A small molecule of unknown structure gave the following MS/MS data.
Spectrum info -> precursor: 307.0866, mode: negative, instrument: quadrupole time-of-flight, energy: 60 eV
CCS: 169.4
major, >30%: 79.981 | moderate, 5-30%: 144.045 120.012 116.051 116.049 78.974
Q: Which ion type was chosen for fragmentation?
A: [M-H]-
Q: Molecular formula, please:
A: C13H16N4O3S
Q: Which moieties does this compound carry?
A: alcohol, sulfonamide, benzene ring
Q: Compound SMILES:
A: O=S(=O)(NCc1cn(-c2ccccc2CO)nn1)C1CC1
